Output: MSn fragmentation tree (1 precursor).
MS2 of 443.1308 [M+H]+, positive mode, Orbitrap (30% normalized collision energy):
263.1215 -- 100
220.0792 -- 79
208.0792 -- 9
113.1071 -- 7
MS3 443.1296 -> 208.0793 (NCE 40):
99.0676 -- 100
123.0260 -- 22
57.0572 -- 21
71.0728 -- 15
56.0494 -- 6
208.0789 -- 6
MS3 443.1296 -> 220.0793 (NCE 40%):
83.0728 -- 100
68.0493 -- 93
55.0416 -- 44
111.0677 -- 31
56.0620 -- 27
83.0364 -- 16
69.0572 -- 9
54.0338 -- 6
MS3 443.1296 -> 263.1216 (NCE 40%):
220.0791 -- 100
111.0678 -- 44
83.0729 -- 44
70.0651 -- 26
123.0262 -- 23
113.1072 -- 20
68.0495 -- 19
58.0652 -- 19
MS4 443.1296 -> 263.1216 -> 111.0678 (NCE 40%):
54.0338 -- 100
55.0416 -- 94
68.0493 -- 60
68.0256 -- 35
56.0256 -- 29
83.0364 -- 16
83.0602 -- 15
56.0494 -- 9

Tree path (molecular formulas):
C22H24ClN4O2S+ -(C11H10ClN3O)-> C11H14NOS+
C22H24ClN4O2S+ -(C10H10ClN3O)-> C12H14NOS+
C22H24ClN4O2S+ -(C8H5ClN2O)-> C14H19N2OS+ -(C8H10NS)-> C6H9NO+
So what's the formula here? C22H23ClN4O2S. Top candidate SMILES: O=C(CSc1ccccc1)N1CCCN(Cc2nc(-c3ccc(Cl)cc3)no2)CC1. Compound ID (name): 1-(4-{[3-(4-CHLOROPHENYL)-1,2,4-OXADIAZOL-5-YL]METHYL}-1,4-DIAZEPAN-1-YL)-2-(PHENYLSULFANYL)ETHAN-1-ONE.
